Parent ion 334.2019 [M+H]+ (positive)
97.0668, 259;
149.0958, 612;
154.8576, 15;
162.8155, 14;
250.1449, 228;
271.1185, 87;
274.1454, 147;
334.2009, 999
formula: C19H27NO4
fragments: 274.1454 C16H20NO3+, 271.1185 C16H17NO3+, 250.1449 C14H20NO3+, 149.0958 C10H13O+
smiles: CC(C)(Cc1ccc(O)cc1)C(=O)N1CCOC2(CCCOC2)C1
instrument: Bruker timsTOF Pro 2
collision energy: 20 eV
ccs: 174.9
